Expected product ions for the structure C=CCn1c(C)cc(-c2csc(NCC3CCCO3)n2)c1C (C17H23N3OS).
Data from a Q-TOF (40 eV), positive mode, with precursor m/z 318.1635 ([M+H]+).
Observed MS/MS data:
mz,intensity,formula
123.0243,105,
132.0447,245,
134.0843,80,
158.0967,88,
159.1047,230,
192.0679,259,
193.0673,999,
205.0674,109,
206.0750,417,C10H12N3S+
207.0872,182,
218.0748,113,C11H12N3S+
232.0909,111,C12H14N3S+
233.0975,92,
234.1055,190,C12H16N3S+
277.1242,256,C14H19N3OS+
318.1632,160,C17H24N3OS+
Collision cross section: 177.3
